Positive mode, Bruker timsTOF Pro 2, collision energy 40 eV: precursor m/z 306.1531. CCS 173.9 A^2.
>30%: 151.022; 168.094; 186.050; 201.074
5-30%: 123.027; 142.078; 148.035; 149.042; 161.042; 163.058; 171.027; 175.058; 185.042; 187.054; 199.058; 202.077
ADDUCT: [M+H]+
FORMULA: C17H23NO2S
SMILES: C1(O)CCN(C(=O)c2cc(C)ccc2SC2CCCC2)C1
